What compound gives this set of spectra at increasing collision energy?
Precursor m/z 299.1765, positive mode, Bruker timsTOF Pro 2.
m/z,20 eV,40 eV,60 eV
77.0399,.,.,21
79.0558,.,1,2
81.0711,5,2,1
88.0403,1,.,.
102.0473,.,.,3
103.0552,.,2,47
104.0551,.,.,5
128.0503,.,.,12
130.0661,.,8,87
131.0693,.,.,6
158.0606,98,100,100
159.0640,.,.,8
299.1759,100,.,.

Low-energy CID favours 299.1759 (C18H23N2O2+), whereas high-energy CID favours 158.0606 (C10H8NO+).
Q: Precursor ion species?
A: [M+H]+
Q: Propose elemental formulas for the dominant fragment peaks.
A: 158.0606 C10H8NO+, 130.0661 C9H8N+, 128.0503 C9H6N+, 77.0399 C6H5+
Q: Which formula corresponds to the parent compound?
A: C18H22N2O2
Q: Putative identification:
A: 3-(3-cyclobutylmorpholine-4-carbonyl)-1-methyl-1H-indole
Q: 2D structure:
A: Cn1cc(C(=O)N2CCOCC2C2CCC2)c2ccccc21
